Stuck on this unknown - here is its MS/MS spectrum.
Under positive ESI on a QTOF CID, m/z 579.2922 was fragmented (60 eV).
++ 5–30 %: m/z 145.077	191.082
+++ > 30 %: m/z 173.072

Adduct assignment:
[2M+H]+
Neutral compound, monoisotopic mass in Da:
289.1426
Elemental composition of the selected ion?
C30H39N6O6+
Which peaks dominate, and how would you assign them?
191.082 C10H11N2O2+; 173.072 C10H9N2O+; 145.077 C9H9N2+
Note: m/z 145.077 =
C9H9N2+
Q: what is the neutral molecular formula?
C15H19N3O3
What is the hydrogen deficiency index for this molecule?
8
Groups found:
ester, amide, benzene ring, imidazole
Give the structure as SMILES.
CN(C)C(=O)CCOC(=O)c1ccc2c(c1)nc(C)n2C
